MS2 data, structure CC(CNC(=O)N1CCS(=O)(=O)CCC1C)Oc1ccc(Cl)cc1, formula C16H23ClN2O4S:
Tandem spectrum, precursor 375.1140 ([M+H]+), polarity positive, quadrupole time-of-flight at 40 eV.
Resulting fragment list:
- S (above 30% of base peak): 164.0745 [C6H14NO2S+]
- M (5-30%): 81.0014 [CH5O2S+] / 92.0174 [C2H6NOS+] / 110.0277 / 135.0478 [C5H11O2S+] / 247.1115 [C10H19N2O3S+]
- W (below 5%): 136.0070 [C3H6NO3S+] / 190.0534 [C7H12NO3S+]
Collision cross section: 186.8
